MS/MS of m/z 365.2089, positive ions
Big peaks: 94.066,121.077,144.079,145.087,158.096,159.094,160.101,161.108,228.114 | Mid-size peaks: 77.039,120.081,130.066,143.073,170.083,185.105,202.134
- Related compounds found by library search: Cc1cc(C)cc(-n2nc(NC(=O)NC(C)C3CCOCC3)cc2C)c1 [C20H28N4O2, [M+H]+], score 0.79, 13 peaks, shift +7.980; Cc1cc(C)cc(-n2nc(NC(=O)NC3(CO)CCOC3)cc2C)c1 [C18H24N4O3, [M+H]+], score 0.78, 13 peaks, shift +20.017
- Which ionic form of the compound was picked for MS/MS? [M+H]+
- Theoretical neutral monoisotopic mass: 364.2012
- So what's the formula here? C20H24N6O
- Do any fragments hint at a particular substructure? 77.039 = phenyl
- Best-matching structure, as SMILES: c1(C)cc(NC(=O)NC2CCc3[nH]ncc3C2)nn1-c1cc(C)cc(C)c1
- Which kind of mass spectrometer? Bruker timsTOF Pro 2
- CE: 60 eV
- Collision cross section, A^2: 204.7
